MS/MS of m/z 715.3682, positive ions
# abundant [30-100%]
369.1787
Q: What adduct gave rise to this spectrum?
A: [2M+Na]+
Q: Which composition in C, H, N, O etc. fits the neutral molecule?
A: C19H26N2O4
Q: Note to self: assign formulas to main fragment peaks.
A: 369.1787 C19H26N2NaO4+
Q: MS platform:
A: Bruker timsTOF Pro 2
Q: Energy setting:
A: 60 eV
Q: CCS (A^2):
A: 263.5
